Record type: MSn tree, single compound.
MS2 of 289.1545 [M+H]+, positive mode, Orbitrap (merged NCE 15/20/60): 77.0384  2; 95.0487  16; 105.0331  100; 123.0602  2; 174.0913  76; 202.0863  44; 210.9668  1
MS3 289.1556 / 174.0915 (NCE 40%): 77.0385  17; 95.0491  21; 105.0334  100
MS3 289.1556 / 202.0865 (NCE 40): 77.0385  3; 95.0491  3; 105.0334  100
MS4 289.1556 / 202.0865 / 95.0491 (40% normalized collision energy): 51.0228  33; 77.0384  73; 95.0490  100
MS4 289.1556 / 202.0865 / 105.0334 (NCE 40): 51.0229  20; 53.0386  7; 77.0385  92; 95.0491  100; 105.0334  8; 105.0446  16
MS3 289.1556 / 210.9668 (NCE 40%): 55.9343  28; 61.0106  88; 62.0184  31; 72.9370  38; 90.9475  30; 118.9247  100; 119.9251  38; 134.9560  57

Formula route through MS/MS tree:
C16H21N2O3+, minus C5H9NO2 gives C11H12NO+
C16H21N2O3+, minus C4H9NO gives C12H12NO2+, minus C6H5NO gives C6H7O+
C16H21N2O3+, minus C4H9NO gives C12H12NO2+, minus C5H7NO gives C7H5O+
Q: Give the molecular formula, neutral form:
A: C16H20N2O3
Q: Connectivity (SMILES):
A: O=C(C1CCCN1C(=O)c1ccccc1)N1CCOCC1
